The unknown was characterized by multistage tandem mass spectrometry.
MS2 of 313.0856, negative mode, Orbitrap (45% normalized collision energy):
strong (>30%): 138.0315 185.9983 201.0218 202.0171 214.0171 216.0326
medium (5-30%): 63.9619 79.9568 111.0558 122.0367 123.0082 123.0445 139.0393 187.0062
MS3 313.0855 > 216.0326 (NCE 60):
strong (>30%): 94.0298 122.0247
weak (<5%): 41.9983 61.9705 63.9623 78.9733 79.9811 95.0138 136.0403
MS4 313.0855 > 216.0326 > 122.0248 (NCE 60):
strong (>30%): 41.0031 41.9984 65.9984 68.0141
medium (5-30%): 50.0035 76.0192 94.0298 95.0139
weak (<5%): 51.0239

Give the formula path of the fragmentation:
C13H17N2O5S- -(C5H7NO)-> C8H10NO4S-
1. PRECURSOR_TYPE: [M-H]-
2. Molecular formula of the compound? C13H18N2O5S
3. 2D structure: COc1ccc(S(=O)(=O)NCC(=O)NC2CC2)cc1OC
